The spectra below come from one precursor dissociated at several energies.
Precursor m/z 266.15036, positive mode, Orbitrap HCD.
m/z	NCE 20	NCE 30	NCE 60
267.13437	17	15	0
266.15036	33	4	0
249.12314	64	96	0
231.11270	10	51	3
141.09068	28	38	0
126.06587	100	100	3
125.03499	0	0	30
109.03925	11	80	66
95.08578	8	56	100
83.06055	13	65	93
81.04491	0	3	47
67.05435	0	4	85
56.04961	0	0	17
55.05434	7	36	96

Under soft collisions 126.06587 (C5H8N3O+) leads; under hard collisions 95.08578 (C7H11+) leads.
1. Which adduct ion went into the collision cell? [M+H]+
2. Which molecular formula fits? C13H19N3O3
3. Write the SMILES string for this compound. CCC1CC(C(=O)Nc2c[nH]c(C(N)=O)c2)CCO1
4. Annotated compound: 4-(2-ethyloxane-4-amido)-1H-pyrrole-2-carboxamide
